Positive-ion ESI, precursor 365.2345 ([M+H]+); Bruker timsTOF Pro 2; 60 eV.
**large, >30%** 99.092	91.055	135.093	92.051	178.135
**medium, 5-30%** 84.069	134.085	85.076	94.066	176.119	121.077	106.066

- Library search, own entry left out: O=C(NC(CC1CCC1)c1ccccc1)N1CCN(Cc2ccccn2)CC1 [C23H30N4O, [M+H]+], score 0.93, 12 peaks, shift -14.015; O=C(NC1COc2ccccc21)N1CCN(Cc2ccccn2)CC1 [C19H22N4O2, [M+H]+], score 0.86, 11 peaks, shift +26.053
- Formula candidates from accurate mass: C22H28N4O (+2.5 ppm), C15H25FN10 (+6.7 ppm), C19H38ClO2P (-7.1 ppm); 29 CHNOPSFCl formulas within 10 ppm
- From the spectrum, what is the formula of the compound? C22H28N4O
- Which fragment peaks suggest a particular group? 91.055 = benzyl/tropylium
- Structure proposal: O=C(NC(Cc1ccccc1)C1CC1)N1CCN(Cc2ccccn2)CC1
